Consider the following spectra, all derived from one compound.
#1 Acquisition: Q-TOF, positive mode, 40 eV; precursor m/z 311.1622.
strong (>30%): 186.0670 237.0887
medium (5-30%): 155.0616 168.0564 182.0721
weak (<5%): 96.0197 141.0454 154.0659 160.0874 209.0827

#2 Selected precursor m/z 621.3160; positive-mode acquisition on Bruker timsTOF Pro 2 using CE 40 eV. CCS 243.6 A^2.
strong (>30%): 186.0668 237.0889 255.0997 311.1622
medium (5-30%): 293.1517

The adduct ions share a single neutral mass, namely 310.1549 from 311.1622 as [M+H]+, 310.1544 from 621.3160 as [2M+H]+.
1. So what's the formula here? C16H18N6O
2. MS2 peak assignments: from the [2M+H]+ precursor, 311.1622 C16H19N6O+; 293.1517 C16H17N6+; 255.0997 C12H11N6O+; 237.0889 C12H9N6+; 186.0668 C10H8N3O+
3. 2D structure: CC(C)(C)n1cnc(C(=O)Nc2ccccc2-c2cc[nH]n2)n1
